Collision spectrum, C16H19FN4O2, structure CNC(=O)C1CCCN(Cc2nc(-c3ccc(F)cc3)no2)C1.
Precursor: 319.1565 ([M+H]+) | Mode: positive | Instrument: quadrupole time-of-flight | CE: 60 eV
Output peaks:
idx m/z rel_int
1 70.0659 8
2 81.0337 7
3 84.0811 41
4 94.0654 7
5 96.0815 20
6 112.0765 100
7 155.1189 27
